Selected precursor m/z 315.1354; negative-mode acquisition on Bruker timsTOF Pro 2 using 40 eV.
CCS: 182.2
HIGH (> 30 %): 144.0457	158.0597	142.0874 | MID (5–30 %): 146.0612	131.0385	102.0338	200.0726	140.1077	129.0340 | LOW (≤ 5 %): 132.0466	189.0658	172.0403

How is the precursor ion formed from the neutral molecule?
[M-H]-
Q: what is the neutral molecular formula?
C17H20N2O4
Any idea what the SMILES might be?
O=C(O)CC1CCN(C(=O)CN2Cc3ccccc3C2=O)CC1
